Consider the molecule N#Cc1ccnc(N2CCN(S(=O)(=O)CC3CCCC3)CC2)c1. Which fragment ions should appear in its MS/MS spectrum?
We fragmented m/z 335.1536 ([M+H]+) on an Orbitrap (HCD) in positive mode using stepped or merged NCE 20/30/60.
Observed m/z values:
High (over 30%):
335.154 [C16H23N4O2S+], 189.113 [C10H13N4+], 83.085 [C6H11+], 55.054 [C4H7+]
Mid (5 to 30%):
146.071 [C8H8N3+], 120.055 [C6H6N3+], 69.057 [C4H7N+], 68.049 [C4H6N+]
